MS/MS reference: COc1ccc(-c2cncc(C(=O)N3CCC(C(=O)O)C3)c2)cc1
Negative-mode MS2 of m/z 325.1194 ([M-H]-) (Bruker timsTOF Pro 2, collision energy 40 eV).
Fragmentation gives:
142.0403; 31 | 168.0458; 13 | 169.0543; 94 |
184.0757; 100
Ion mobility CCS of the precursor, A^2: 200.4
